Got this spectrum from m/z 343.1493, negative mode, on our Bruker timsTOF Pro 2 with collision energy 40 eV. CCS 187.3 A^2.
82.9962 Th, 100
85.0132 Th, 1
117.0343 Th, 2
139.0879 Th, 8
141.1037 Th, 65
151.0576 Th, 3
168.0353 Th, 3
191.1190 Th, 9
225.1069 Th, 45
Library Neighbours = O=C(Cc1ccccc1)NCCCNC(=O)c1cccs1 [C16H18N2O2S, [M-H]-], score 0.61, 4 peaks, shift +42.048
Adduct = [M-H]-
Candidate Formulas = C15H27ClF2O4 (0.0 ppm), C19H24N2O2S (+2.1 ppm), C16H23ClF2N4 (-3.9 ppm), C16H22F2N2O4 (+5.3 ppm), C11H23ClF2N6O2 (+7.8 ppm); 65 CHNOPSFCl formulas within 10 ppm
Formula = C19H24N2O2S
Fragments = 225.1069 C11H17N2OS-; 141.1037 C7H13N2O-; 82.9962 C4H3S-
Smiles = CC(C)CC(NC(=O)CNC(=O)Cc1ccccc1)c1cccs1
